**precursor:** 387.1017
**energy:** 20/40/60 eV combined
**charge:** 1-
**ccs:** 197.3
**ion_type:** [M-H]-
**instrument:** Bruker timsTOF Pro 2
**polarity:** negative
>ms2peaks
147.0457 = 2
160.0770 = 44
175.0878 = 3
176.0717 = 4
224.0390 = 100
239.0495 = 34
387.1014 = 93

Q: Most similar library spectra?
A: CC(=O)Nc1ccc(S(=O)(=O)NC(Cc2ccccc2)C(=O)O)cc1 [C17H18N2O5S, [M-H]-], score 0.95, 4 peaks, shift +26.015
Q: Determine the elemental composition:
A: C19H20N2O5S
Q: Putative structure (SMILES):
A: O=C(O)C(Cc1ccccc1)NS(=O)(=O)c1ccc(N2CCCC2=O)cc1
